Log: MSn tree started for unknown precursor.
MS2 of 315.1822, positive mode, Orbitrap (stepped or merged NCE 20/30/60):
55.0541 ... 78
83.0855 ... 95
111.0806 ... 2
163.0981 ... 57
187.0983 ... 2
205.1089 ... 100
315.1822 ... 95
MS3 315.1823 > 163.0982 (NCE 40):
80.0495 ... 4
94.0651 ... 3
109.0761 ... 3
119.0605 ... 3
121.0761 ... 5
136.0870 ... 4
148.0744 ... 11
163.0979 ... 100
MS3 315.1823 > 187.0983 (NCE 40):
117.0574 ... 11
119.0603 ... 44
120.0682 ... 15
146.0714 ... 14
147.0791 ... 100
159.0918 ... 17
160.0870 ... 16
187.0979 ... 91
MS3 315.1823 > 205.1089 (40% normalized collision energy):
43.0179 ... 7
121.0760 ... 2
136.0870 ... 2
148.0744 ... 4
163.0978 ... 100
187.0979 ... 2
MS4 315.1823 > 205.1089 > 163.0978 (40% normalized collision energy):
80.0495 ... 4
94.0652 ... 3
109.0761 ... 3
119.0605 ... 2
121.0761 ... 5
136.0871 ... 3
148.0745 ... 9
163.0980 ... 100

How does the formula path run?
C17H23N4O2+ -(C9H12O2)-> C8H11N4+
C17H23N4O2+ -(C7H12O2)-> C10H11N4+
C17H23N4O2+ -(C7H10O)-> C10H13N4O+ -(C2H2O)-> C8H11N4+
So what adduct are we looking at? [M+H]+. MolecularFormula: C17H22N4O2. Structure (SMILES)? Cc1cc(C)c(-c2noc(C)n2)c(NC(=O)C2CCCCC2)n1. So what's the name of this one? N-[4,6-DIMETHYL-3-(5-METHYL-1,2,4-OXADIAZOL-3-YL)PYRIDIN-2-YL]CYCLOHEXANECARBOXAMIDE.
